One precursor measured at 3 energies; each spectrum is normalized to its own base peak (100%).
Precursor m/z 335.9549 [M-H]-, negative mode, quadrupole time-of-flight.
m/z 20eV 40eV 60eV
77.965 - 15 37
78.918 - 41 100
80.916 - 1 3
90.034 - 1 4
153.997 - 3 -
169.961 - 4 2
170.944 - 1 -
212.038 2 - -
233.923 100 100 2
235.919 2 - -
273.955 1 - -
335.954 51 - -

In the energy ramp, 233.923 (C6H5BrNO2S-) starts as the base peak and 78.918 (Br-) ends as it.
Determine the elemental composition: C10H12BrNO5S
Inferred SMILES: OC(=O)C(C)(O)CNS(=O)(=O)c1ccccc1Br
